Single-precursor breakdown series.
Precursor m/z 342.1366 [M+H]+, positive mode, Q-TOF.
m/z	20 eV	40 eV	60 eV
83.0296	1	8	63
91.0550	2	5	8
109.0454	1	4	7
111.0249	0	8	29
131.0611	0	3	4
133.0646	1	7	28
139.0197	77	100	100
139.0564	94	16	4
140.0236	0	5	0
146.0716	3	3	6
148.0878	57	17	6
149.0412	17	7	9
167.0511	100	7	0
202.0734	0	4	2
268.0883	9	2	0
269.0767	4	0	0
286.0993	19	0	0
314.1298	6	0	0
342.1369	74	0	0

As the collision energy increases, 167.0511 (C9H8FO2+) gives way to 139.0197 (C7H4FO2+) as the dominant ion.
fragments	167.0511 C9H8FO2+; 149.0412 C9H6FO+; 139.0564 C8H8FO+; 139.0197 C7H4FO2+; 133.0646 C9H9O+; 111.0249 C6H4FO+; 83.0296 C5H4F+
formula	C17H16FN5O2
smiles	CCOc1c(F)cccc1C(=O)Nc1ccc(C)c(-n2cnnn2)c1
